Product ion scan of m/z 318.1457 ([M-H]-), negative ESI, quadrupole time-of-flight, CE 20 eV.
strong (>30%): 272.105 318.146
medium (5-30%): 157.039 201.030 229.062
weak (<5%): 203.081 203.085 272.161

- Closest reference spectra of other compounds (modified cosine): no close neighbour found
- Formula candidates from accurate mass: C16H21N3O4 (-0.7 ppm), C9H18FN9O3 (+4.1 ppm), C14H18FN7O (-8.5 ppm), C9H21ClF3N7 (+9.6 ppm); 31 CHNOPSFCl formulas within 10 ppm
- Assigned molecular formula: C16H21N3O4
- Product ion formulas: 272.105 C14H14N3O3-, 201.030 C10H5N2O3-, 157.039 C9H5N2O-
- Count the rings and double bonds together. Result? 8
- What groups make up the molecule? ester, alcohol, urea, benzene ring, indole
- Proposed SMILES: CCOC(=O)c1[nH]c2ccccc2c1NC(=O)N(CC)CCO
